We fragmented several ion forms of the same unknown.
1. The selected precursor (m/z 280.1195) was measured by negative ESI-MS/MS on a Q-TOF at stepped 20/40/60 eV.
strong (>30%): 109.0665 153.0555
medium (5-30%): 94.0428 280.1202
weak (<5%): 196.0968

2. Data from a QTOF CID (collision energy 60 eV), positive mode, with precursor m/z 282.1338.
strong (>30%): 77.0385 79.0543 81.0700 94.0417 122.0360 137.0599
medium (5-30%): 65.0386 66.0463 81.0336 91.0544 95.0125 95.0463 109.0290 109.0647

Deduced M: 281.1268 from 280.1195 as [M-H]-, 281.1265 from 282.1338 as [M+H]+.
{"formula": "C14H19NO5", "fragments": "from the [M+H]+ precursor, 137.0599 C8H9O2+, 94.0417 C6H6O+, 81.0700 C6H9+, 79.0543 C6H7+, 77.0385 C6H5+", "smiles": "CC(C)c1occc1C(=O)N1CCOC(CC(=O)O)C1"}
